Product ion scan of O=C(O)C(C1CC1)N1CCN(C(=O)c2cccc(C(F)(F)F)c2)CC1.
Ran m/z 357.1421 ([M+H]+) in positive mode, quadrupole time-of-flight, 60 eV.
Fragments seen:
S, above 30% of base peak: 145.026 [C7H4F3+] / 173.022 [C8H4F3O+] | W, below 5%: 95.030
